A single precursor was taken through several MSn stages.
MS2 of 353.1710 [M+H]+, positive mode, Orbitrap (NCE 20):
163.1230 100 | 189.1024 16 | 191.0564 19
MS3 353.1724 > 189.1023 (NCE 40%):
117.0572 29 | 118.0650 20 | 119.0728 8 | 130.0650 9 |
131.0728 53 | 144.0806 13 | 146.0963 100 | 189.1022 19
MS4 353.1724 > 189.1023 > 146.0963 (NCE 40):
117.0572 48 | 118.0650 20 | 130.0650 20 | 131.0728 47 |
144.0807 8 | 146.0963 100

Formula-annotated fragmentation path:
C18H21N6O2+ -(C7H8N4O)-> C11H13N2O+ -(CHNO)-> C10H12N+
FORMULA	C18H20N6O2
SMILES	C1CN(C(=O)NCc2nc(-c3ccco3)n[nH]2)CCC1c1ccccn1
